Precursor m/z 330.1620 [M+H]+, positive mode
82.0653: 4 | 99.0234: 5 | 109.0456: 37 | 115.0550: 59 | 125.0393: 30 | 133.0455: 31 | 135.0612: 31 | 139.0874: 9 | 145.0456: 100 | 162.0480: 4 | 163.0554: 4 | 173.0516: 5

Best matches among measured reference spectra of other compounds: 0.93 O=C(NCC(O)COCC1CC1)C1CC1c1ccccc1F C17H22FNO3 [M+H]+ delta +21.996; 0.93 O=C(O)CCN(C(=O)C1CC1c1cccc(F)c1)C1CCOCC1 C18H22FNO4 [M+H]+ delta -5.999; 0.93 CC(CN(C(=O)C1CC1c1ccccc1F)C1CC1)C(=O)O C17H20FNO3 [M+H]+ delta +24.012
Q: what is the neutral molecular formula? C18H20FN3O2
What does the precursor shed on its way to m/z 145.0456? C8H15N3O2
DBE: 10
Please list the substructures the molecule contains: amide; benzene ring; piperidine; aryl fluoride
Molecular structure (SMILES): C1C(C(=O)N2CCCC(c3nc(C)no3)C2)C1c1ccccc1F
MS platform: Bruker timsTOF Pro 2
Collision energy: 60 eV
CCS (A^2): 178.1
